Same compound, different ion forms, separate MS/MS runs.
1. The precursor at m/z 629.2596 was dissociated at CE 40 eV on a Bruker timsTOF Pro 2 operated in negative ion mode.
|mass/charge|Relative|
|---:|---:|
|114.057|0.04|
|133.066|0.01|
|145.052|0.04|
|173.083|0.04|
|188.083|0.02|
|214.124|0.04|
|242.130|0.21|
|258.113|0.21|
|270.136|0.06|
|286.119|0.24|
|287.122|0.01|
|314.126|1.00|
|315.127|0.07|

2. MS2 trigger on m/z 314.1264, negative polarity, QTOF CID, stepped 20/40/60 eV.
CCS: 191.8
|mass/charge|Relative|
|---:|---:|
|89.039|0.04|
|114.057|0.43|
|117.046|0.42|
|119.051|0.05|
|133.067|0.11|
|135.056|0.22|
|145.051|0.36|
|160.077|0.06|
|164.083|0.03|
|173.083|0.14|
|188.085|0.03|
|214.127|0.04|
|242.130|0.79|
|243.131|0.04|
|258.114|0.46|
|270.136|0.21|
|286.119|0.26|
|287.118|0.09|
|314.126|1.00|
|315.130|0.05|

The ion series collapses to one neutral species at 315.1334 from 629.2596 as [2M-H]-; 315.1337 from 314.1264 as [M-H]-.
- Elemental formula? C15H17N5O3
- What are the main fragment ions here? from the [M-H]- precursor, 270.136 C14H16N5O-; 173.083 C9H9N4-; 145.051 C7H5N4-; 114.057 C5H8NO2-
- Annotation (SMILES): CC(C(=O)N1CCC(C(=O)O)C1)n1nnc(-c2ccccc2)n1
